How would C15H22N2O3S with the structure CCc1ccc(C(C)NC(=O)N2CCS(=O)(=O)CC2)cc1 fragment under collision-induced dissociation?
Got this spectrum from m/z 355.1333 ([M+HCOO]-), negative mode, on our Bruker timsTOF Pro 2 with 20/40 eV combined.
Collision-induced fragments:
63.962(2%)
134.029(100%)
217.133(7%)
309.128(90%)
